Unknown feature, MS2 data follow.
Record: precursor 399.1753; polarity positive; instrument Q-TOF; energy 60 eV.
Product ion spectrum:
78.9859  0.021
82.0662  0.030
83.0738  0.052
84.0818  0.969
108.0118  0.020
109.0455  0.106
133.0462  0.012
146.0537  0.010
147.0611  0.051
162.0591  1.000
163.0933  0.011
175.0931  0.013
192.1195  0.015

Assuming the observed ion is [M+H]+, M is 399.1753 - 1.0073 = 398.1680 Da.
Taking C19H27FN2O4S from the 117 candidates at 10 ppm (+1.2 ppm error, RDBE 7).
Key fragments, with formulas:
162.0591 C6H12NO2S+, loss of C13H16FNO2
147.0611 C10H8F+, loss of C9H20N2O4S
109.0455 C7H6F+, loss of C12H22N2O4S; fluorobenzyl
84.0818 C5H10N+, loss of C14H18FNO4S; tetrahydropyridinium (piperidine type)
83.0738 C5H9N+, loss of C14H19FNO4S
Here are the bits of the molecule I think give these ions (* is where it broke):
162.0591 *C1CCCCN1S(C)(=O)=O
109.0455 *Cc1ccc(F)cc1
84.0818 *C1CCCCN1*
83.0738 *C1CCCCN1*
Matched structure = 4-[(4-fluorophenyl)methyl]-1-(1-methanesulfonylpiperidine-2-carbonyl)piperidin-4-ol, C19H27FN2O4S, CS(=O)(=O)N1CCCCC1C(=O)N1CCC(O)(Cc2ccc(F)cc2)CC1
